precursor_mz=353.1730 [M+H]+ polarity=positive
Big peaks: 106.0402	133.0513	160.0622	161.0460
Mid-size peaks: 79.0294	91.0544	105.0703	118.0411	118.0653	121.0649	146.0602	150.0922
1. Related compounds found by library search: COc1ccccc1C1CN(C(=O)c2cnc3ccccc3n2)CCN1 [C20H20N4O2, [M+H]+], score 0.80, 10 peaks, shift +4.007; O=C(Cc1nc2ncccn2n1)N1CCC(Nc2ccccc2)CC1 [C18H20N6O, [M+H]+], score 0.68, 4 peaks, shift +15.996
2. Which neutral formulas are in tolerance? C18H20N6O2 (+2.7 ppm), C14H25F5O4 (-4.5 ppm), C11H25N6O5P (+9.4 ppm); 56 CHNOPSFCl formulas within 10 ppm
3. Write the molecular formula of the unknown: C18H20N6O2
4. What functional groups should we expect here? amide, methoxy, secondary amine, benzene ring, piperazine, pyrimidine
5. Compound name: 1-[3-(2-methoxyphenyl)piperazin-1-yl]-2-{[1,2,4]triazolo[1,5-a]pyrimidin-2-yl}ethan-1-one
6. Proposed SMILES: C(C(=O)N1CCNC(c2ccccc2OC)C1)c1nc2ncccn2n1
7. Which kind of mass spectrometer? Bruker timsTOF Pro 2
8. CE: 60 eV
9. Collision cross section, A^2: 178.2
